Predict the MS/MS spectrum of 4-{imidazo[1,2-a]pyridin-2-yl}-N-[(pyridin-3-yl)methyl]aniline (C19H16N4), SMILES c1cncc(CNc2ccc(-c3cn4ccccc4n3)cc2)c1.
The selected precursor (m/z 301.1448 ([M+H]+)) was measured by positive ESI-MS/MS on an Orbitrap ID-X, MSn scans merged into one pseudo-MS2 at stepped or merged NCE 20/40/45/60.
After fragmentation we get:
Tall, > 30 %: 181.0760 [C12H9N2+] / 182.0838 [C12H10N2+] / 209.0947 [C13H11N3+] / 301.1448 [C19H17N4+]
Medium, 5–30 %: 79.0416 [C5H5N+] / 93.0570 [C6H7N+] / 154.0650 / 208.0869 [C13H10N3+]
